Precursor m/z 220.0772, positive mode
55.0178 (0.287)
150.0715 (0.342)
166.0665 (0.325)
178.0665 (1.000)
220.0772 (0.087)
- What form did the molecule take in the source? [M+H-H2O]+
- What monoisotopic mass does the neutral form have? 237.0801
- What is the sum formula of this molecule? C12H12FNO3
- Predicted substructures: carboxylic acid; lactam; benzene ring; aryl fluoride
- SMILES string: C(CC(=O)O)N1C(=O)CCc2cc(F)ccc21
- Instrument: Orbitrap ID-X
- Energy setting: NCE 20%
